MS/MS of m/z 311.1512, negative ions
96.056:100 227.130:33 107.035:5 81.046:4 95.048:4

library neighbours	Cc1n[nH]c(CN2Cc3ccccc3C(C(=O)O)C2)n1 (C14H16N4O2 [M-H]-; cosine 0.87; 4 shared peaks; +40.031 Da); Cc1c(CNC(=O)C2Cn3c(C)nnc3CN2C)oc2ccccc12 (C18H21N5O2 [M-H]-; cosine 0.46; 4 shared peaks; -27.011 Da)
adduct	[M-H]-
formula	C17H20N4O2
precursor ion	C17H19N4O2-
groups	carboxylic acid, tertiary amine, benzene ring
smiles	c12ccccc1C(C(=O)O)CN(Cc1nnc(C)n1C1CC1)C2
instrument	Bruker timsTOF Pro 2
collision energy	40 eV
ccs	175.6
